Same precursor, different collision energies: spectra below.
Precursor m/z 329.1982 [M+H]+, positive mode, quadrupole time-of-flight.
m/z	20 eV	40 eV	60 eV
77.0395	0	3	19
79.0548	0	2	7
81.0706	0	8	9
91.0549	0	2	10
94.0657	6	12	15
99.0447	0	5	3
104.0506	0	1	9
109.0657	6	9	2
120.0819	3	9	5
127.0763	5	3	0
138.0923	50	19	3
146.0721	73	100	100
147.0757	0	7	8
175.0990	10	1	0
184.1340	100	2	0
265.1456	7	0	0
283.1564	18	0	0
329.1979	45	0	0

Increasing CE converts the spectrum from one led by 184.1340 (C10H18NO2+) to one led by 146.0721 (C8H8N3+).
FRAGMENTS	283.1564 C16H19N4O+; 184.1340 C10H18NO2+; 146.0721 C8H8N3+; 138.0923 C8H12NO+; 94.0657 C6H8N+; 91.0549 C7H7+; 77.0395 C6H5+
FORMULA	C18H24N4O2
SMILES	CCOC1CC(NCc2nncn2-c2ccccc2)C12CCCO2
